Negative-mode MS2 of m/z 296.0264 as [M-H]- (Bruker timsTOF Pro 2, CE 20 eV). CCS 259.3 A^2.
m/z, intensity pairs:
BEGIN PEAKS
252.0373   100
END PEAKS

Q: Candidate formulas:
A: C10H5F6N3O (0.0 ppm), C12H12ClN3O2S (-0.7 ppm), C10H17ClNO3PS (-6.2 ppm); 62 CHNOPSFCl formulas within 10 ppm
Q: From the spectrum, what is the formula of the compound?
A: C12H12ClN3O2S
Q: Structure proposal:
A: n1(C)nc(C=Cc2nc(C(=O)O)c(C)s2)c(Cl)c1C
